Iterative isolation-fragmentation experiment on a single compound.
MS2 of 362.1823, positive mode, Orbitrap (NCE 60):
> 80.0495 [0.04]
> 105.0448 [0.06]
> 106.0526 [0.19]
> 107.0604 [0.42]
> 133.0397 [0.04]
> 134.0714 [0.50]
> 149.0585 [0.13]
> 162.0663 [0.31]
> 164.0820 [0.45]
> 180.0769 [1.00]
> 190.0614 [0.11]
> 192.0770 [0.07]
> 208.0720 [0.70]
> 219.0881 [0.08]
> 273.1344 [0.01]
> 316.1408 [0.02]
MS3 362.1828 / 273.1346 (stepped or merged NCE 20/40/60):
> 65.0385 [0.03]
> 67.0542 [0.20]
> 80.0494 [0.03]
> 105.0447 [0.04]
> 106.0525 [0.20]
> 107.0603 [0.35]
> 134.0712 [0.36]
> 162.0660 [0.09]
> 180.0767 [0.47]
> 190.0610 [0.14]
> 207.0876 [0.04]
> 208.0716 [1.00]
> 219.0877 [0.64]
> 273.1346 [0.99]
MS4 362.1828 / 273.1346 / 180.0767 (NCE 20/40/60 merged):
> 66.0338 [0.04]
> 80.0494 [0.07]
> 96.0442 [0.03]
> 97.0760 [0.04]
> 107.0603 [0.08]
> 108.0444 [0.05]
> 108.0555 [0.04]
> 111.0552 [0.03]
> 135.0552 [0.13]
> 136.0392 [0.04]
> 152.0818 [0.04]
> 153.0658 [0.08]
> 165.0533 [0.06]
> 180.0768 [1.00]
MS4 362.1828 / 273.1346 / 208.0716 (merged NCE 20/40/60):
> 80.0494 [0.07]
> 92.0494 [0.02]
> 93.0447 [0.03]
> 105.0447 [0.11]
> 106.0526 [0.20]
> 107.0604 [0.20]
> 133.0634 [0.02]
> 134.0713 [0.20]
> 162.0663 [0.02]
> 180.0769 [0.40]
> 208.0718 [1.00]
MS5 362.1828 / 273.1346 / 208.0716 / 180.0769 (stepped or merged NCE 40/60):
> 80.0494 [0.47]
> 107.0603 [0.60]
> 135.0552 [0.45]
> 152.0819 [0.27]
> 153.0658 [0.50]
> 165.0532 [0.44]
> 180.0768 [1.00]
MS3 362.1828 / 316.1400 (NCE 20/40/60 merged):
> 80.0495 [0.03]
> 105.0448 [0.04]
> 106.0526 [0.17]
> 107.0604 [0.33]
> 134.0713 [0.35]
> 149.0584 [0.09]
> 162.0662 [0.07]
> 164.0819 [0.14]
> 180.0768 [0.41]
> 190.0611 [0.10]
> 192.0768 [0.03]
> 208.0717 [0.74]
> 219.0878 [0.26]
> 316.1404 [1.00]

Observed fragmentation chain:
C17H24N5O4+, minus C3H7NO2 gives C14H17N4O2+
C17H24N5O4+, minus C2H6O gives C15H18N5O3+
- In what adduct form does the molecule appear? [M+H]+
- Suggest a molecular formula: C17H23N5O4
- Structure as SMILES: CCOC(=O)NC1CCN(C(=O)c2cc(C)nc3c2c(=O)[nH]n3C)CC1
